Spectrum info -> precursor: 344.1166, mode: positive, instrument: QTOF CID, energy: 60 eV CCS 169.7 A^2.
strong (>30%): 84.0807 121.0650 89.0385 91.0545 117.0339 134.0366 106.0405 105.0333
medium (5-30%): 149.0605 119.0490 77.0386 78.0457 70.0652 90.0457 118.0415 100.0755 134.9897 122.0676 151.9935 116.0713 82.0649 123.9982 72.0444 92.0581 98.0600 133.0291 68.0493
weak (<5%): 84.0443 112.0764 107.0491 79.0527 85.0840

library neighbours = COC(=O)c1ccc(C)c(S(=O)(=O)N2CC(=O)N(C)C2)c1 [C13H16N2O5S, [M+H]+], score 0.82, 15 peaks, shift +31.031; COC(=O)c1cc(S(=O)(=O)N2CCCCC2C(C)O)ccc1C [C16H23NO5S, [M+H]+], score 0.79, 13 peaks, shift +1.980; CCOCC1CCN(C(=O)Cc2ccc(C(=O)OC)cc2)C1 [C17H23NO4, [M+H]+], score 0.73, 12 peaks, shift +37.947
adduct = [M+H]+
formula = C15H21NO6S
diagnostic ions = 105.0333 = benzoyl; 77.0386 = phenyl
smiles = COC(=O)c1ccc(C)c(S(=O)(=O)N2CC(CO)OCC2C)c1
